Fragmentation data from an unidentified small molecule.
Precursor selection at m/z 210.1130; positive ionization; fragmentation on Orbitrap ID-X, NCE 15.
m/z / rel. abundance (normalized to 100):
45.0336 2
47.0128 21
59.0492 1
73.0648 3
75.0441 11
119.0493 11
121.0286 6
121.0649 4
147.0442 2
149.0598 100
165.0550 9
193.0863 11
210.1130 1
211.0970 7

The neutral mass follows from [M+H]+ as 210.1130 - 1.0073 = 209.1057 Da.
5 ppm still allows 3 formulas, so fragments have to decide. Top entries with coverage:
C11H15NO3 +2.5 ppm, 95%
C8H16FNO4 -2.9 ppm, 20%
C9H17F2NS +3.6 ppm, 11%
m/z 149.0598: C9H9O2+ (C11H15NO3); unassigned (C8H16FNO4).
C11H15NO3 (+2.5 ppm, RDBE 5) gives the best fit to the product ions.
What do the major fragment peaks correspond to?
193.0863 C11H13O3+, loss of ammonia (H3N)
165.0550 C9H9O3+, loss of C2H7N
149.0598 C9H9O2+, loss of C2H7NO
121.0649 C8H9O+, loss of C3H7NO2
121.0286 C7H5O2+, loss of C4H11NO
119.0493 C8H7O+, loss of C3H9NO2
75.0441 C3H7O2+, loss of C8H9NO
On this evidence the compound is Etosalamide (C11H15NO3), SMILES CCOCCOc1ccccc1C(N)=O.
